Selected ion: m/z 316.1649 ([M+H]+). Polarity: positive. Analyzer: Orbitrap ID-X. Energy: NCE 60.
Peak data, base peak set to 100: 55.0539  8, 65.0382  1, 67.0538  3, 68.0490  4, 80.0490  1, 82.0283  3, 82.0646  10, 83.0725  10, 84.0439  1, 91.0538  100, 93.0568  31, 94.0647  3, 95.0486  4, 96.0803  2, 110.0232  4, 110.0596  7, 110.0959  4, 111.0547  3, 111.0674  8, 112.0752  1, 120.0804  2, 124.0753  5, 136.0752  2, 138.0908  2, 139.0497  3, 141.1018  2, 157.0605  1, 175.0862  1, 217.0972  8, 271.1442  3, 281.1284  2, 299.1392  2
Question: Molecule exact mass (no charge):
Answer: 315.1583
Question: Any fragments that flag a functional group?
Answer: 91.0538 = benzyl/tropylium
Question: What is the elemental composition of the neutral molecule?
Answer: C17H21N3O3
Question: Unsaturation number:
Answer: 9
Question: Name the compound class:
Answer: Organic acids and derivatives > Carboxylic acids and derivatives > Amino acids, peptides, and analogues
Question: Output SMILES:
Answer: NC(=O)C1CCN(C2CC(=O)N(Cc3ccccc3)C2=O)CC1
